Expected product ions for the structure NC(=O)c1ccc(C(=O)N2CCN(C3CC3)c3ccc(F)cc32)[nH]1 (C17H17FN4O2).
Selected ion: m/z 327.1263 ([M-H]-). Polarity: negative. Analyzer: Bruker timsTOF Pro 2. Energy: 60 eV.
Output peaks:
Big peaks, > 30 %: 134.041 [C8H5FN-], 135.037
Mid-size peaks, 5–30 %: 92.014 [C5H2NO-], 95.031 [C6H4F-], 108.033 [C5H4N2O-], 136.056 [C8H7FN-], 148.044 [C8H5FN2-], 149.052 [C8H6FN2-], 161.052 [C9H6FN2-], 162.059 [C9H7FN2-], 163.069 [C9H8FN2-]
Small peaks, ≤ 5 %: 110.042 [C6H5FN-], 115.029 [C7H3N2-], 143.061 [C9H7N2-], 151.068 [C8H8FN2-], 163.064, 201.045, 201.051
Collision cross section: 180.2
